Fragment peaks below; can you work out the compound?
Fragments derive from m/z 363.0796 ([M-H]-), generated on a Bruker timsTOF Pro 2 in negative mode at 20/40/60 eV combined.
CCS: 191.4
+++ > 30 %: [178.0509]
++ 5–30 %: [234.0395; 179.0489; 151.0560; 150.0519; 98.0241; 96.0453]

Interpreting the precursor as [M-H]- gives M = 363.0796 + 1.0073, i.e. 364.0869 Da.
Only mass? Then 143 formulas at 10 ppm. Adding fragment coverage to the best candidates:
C15H16F4N2O2S 0.0 ppm, 100%
C17H14F2N2O5 -0.6 ppm, 100%
C14H17N6O2PS -0.7 ppm, 100%
Tied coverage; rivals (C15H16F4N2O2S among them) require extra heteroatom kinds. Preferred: C17H14F2N2O5, -0.6 ppm, RDBE 11.
The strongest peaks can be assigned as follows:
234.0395 C11H8NO5-, loss of C6H5F2N
178.0509 C9H8NO3-, loss of C8H5F2NO2
98.0241 C4H4NO2-, loss of C13H9F2NO3
96.0453 C5H6NO-, loss of C12H7F2NO4
Annotation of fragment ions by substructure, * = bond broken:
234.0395 *CC(CC(*)=O)C(=O)NCc1ccc(C(=O)O)o1
96.0453 *NCc1ccc(*)o1
Taken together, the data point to O=C(O)c1ccc(CNC(=O)C2CC(=O)N(c3ccc(F)cc3F)C2)o1 (C17H14F2N2O5).
